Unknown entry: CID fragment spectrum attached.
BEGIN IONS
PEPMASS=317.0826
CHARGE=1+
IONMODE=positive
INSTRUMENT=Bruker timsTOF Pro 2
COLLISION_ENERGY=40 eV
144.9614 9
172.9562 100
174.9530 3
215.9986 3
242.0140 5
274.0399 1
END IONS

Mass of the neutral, [M+H]+ basis: 317.0826 - 1.0073 = 316.0753 Da
Taking C14H18Cl2N2O2 from the 73 candidates at 10 ppm (+2.5 ppm error, RDBE 6).
The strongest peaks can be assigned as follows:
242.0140 C11H10Cl2NO+, loss of C3H9NO
215.9986 C9H8Cl2NO+, loss of C5H11NO
172.9562 C7H3Cl2O+, loss of C7H16N2O
144.9614 C6H3Cl2+, loss of C8H16N2O2
Cleavage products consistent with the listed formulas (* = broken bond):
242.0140 *CCN(CC*)C(=O)c1ccc(Cl)cc1Cl
172.9562 *C(=O)c1ccc(Cl)cc1Cl
144.9614 *c1ccc(Cl)cc1Cl
Compound: CC(O)CN1CCN(C(=O)c2ccc(Cl)cc2Cl)CC1; Formula: C14H18Cl2N2O2
